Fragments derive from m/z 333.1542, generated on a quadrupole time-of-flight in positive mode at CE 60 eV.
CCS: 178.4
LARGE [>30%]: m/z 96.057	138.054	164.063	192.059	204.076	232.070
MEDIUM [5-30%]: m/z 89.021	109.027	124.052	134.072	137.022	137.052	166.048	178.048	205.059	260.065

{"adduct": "[M+H]+", "precursor_ion": "C14H20F3N4O2+", "fragments": "260.065 C10H9F3N3O2+; 232.070 C9H9F3N3O+; 204.076 C10H10N3O2+", "formula": "C14H19F3N4O2", "rdbe": "6", "smiles": "CC(C)COc1cncc(N2CC(C(N)=O)C(C(F)(F)F)C2)n1"}
